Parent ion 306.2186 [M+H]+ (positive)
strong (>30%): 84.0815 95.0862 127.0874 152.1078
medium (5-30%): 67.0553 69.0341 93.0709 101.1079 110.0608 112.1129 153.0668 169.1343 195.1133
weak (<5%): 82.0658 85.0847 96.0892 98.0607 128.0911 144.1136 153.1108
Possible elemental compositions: C16H32ClNO2 (-2.7 ppm), C17H27N3O2 (+3.3 ppm), C12H28ClN7 (+6.1 ppm), C22H27N (-9.9 ppm); 10 CHNOPSFCl formulas within 10 ppm
Formula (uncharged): C17H27N3O2
Which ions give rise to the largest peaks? 195.1133 C10H15N2O2+; 152.1078 C9H14NO+; 127.0874 C6H11N2O+; 110.0608 C6H8NO+; 101.1079 C5H13N2+; 95.0862 C7H11+; 84.0815 C5H10N+; 69.0341 C4H5O+
Proposed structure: C1CCCC=C1CNC(=O)NC1CCN(C(=O)C2CC2)CC1
Instrument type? Bruker timsTOF Pro 2
CE: 40 eV
Collision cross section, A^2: 176.1
